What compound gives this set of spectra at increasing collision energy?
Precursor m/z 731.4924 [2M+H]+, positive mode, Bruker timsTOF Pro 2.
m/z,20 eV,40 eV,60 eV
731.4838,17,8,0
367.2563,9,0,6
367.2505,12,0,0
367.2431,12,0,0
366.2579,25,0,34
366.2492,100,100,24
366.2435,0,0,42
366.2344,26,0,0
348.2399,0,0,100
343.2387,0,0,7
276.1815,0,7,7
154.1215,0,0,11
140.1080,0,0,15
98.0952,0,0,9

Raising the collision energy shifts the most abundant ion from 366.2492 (C18H32N5O3+) to 348.2399 (C18H30N5O2+).
Exercise: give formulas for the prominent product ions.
366.2492 C18H32N5O3+, 348.2399 C18H30N5O2+, 154.1215 C9H16NO+, 140.1080 C8H14NO+
Formula:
C18H31N5O3
Enter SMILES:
CCC(C)(O)CN1CC2(C1)CN(C(=O)CCc1nnc[nH]1)CC(C)(C)O2
